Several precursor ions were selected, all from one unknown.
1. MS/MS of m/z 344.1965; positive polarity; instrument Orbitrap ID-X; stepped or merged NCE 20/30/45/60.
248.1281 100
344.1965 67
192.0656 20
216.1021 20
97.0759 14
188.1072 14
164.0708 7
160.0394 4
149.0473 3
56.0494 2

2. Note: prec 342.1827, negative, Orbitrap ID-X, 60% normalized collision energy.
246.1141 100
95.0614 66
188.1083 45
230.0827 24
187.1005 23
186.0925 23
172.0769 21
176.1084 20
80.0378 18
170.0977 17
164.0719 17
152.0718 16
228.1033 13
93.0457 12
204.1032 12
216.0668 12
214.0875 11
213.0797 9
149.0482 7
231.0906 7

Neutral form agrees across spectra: 343.1892 from 344.1965 as [M+H]+; 343.1900 from 342.1827 as [M-H]-.
1. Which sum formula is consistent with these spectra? C19H25N3O3
2. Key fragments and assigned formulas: from the [M-H]- precursor, 246.1141 C14H16NO3-, 230.0827 C13H12NO3-, 188.1083 C12H14NO-, 187.1005 C12H13NO-, 95.0614 C5H7N2-
3. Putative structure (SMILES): COC(=O)C1=C(C)NC2=C(C(=O)CC(C)(C)C2)C1c1cnn(C)c1C
